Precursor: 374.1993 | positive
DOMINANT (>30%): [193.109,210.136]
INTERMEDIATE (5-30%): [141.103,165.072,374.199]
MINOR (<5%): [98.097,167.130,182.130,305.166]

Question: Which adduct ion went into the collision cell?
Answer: [M+H]+
Question: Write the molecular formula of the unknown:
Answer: C19H24FN5O2
Question: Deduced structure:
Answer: O=C(NC1CCCOc2c(F)cccc21)N1CCCC(Cn2ccnn2)C1
Question: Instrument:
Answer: Bruker timsTOF Pro 2
Question: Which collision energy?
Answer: 20 eV
Question: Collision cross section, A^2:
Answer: 185.0
